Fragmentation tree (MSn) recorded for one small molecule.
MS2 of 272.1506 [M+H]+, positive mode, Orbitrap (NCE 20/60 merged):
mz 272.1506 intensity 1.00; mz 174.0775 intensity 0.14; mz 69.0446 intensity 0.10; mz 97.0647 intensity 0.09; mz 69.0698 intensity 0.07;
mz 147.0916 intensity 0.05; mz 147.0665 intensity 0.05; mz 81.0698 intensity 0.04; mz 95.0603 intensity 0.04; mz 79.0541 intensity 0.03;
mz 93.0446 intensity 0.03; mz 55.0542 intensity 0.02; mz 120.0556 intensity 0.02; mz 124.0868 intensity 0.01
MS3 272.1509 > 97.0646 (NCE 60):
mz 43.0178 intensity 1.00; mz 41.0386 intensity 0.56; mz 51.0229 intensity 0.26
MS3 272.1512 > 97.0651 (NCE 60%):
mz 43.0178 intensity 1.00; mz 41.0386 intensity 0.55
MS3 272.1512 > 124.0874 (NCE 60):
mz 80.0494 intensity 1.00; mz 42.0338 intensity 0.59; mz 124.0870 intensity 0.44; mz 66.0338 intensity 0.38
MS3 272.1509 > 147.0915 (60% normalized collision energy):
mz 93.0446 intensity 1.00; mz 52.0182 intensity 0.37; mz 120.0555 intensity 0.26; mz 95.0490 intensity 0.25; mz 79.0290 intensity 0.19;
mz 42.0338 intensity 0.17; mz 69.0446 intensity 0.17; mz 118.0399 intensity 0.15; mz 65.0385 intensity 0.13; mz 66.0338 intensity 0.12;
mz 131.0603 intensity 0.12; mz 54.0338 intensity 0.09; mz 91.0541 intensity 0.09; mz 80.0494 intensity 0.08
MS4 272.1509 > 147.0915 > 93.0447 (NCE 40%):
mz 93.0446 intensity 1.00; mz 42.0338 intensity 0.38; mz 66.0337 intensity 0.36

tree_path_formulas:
C14H18N5O+ -(C8H9N5)-> C6H9O+
C14H18N5O+ -(C8H9N5)-> C6H9O+
Which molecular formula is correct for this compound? C14H17N5O. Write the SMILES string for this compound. c1cn(-c2cc(N3CCC4(CCOC4)C3)ncn2)cn1.
